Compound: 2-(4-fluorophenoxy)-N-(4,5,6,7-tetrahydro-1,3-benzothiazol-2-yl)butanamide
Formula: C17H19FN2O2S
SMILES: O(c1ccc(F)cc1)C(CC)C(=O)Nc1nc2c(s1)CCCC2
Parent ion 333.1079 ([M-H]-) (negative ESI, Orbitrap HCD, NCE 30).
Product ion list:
# HIGH (30-100%)
111.025 247.070 333.107 154.033
# MID (5-30%)
153.048 221.075
